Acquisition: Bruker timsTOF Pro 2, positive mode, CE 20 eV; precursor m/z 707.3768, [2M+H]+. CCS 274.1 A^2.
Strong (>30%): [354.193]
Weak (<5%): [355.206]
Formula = C19H23N5O2
Rdbe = 11
